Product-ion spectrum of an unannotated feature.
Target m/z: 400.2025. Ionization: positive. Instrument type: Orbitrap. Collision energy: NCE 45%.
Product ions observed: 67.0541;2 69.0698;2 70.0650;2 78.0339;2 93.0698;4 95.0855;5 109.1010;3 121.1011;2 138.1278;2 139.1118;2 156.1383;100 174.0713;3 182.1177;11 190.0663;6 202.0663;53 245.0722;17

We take [M+H]+, so the intact neutral weighs 400.2025 - 1.0073 = 399.1952 Da.
Accurate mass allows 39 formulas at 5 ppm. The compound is C22H26FN3O3 (-1.5 ppm, 11 rings plus double bonds).
Major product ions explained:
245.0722 C13H10FN2O2+, loss of C9H17NO
202.0663 C12H9FNO+, loss of C10H18N2O2
190.0663 C11H9FNO+, loss of C11H18N2O2
182.1177 C10H16NO2+, loss of C12H11FN2O
156.1383 C9H18NO+, loss of C13H9FN2O2
Fragment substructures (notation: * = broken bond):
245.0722 *C(=O)NCc1ccc(Oc2cccnc2)c(F)c1
202.0663 *Cc1ccc(Oc2cccnc2)c(F)c1
190.0663 *c1ccc(Oc2cccnc2)c(F)c1
182.1177 *C(=O)N1CCC(C2CCOCC2)C1
Identity: N-{[3-fluoro-4-(pyridin-3-yloxy)phenyl]methyl}-3-(oxan-4-yl)pyrrolidine-1-carboxamide, C22H26FN3O3, structure O=C(NCc1ccc(Oc2cccnc2)c(F)c1)N1CCC(C2CCOCC2)C1.
